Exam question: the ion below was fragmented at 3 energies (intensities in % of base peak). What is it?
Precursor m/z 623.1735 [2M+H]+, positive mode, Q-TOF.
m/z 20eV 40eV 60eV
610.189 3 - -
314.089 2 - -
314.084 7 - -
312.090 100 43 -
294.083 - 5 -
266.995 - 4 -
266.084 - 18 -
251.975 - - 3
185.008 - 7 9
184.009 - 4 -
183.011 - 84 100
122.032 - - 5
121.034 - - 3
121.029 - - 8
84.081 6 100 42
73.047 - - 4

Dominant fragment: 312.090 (C14H18NO5S+) at low energy, 183.011 (C8H7O3S+) at high energy.
- Anyone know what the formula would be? C14H17NO5S
- In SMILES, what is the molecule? CC(C(=O)O)N(C(=O)c1ccc(S(C)(=O)=O)cc1)C1CC1
